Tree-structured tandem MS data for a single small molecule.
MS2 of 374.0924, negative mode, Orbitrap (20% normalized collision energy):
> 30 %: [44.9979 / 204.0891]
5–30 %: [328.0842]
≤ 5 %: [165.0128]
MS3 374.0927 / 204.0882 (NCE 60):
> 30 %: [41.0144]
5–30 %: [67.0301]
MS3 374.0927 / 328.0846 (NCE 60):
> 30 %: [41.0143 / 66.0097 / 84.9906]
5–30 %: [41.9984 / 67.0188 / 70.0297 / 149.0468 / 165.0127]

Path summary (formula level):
C16H16N5O4S-, minus C7H6O3S gives C9H10N5O-
{"adduct": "[M+HCOO]-", "formula": "C15H15N5O2S", "smiles": "Cc1cc(OC2CN(C(=O)Cc3ccsc3)C2)n2ncnc2n1"}
